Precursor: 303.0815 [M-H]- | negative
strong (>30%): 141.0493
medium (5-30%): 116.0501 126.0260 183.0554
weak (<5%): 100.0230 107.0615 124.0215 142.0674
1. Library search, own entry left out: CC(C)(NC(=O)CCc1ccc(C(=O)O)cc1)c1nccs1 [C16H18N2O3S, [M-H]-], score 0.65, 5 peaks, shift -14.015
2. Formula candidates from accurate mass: C13H10F2N6O (+1.2 ppm), C15H16N2O3S (+2.0 ppm), C13H18FO5P (+3.9 ppm); 60 CHNOPSFCl formulas within 10 ppm
3. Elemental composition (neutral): C15H16N2O3S
4. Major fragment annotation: 141.0493 C6H9N2S-; 126.0260 C5H6N2S-; 116.0501 C8H6N-
5. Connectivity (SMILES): CC(C)(NC(=O)Cc1ccc(C(=O)O)cc1)c1nccs1
6. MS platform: Bruker timsTOF Pro 2
7. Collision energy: 40 eV
8. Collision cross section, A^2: 179.2
